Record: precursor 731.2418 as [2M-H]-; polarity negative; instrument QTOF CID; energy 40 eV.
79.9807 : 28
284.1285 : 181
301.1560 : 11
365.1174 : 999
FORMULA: C17H22N2O5S
GROUPS: amide; sulfonamide; benzene ring; furan
SMILES: CCCOc1ccc(CNC(=O)c2cc(S(N)(=O)=O)oc2C)c(C)c1
